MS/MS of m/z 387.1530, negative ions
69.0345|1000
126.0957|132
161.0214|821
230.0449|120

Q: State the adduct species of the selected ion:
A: [M-H]-
Q: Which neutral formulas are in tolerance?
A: C13H24ClF3N6O2 (+0.4 ppm), C14H22F2N8OS (-0.7 ppm), C19H24F4N2S (+1.7 ppm), C18H23F3N2O4 (-1.8 ppm), C15H27ClF2N2O5 (+6.8 ppm); 108 CHNOPSFCl formulas within 10 ppm
Q: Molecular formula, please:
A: C18H23F3N2O4
Q: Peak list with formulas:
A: 161.0214 C7H4F3O-, 69.0345 C4H5O-
Q: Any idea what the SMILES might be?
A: C(C)(NC(=O)N1CCOC2(CCOCC2)C1)c1ccc(OC(F)(F)F)cc1
Q: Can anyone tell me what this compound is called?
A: N-[(1S)-1-[4-(trifluoromethoxy)phenyl]ethyl]-1,9-dioxa-4-azaspiro[5.5]undecane-4-carboxamide
Q: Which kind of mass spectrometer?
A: Bruker timsTOF Pro 2
Q: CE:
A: 40 eV
Q: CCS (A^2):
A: 191.1
